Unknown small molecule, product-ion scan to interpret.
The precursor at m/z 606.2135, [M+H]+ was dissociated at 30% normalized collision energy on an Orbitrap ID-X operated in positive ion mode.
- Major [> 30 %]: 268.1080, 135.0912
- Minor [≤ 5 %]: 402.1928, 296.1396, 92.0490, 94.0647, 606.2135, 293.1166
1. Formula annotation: C32H27F4N5O3
2. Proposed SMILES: CCOc1ccc(-n2c(C(C)N(Cc3cccnc3)C(=O)Cc3ccc(F)c(C(F)(F)F)c3)nc3ncccc3c2=O)cc1
